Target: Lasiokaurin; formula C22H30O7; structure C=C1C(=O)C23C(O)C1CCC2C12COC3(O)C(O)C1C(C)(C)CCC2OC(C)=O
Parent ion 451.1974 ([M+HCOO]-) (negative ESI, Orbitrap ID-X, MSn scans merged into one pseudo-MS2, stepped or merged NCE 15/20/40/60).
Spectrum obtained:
44.9977 15
59.0135 56
271.1333 15
309.1489 10
327.1594 14
343.1907 21
387.1810 58
405.1918 100
